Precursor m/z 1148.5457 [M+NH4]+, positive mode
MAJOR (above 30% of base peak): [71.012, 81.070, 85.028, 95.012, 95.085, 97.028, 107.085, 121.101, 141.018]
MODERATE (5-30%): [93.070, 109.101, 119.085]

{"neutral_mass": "1130.5145", "formula": "C54H82O25", "fragments": "97.028 C5H5O2+; 95.012 C5H3O2+; 85.028 C4H5O2+; 81.070 C6H9+; 71.012 C3H3O2+", "smiles": "CC1OC(OC2C(OC3C(OC4C(OC5CCC6(C)C(CCC7(C)C6CC=C6C8CC(C)(C(=O)O)CCC8(C)CCC67C)C5(C)C)OC(C(=O)O)C(O)C4O)OC(C(=O)O)C(O)C3O)OC(C(=O)O)C(O)C2O)C(O)C(O)C1O", "instrument": "Orbitrap ID-X", "collision_energy": "NCE 60"}
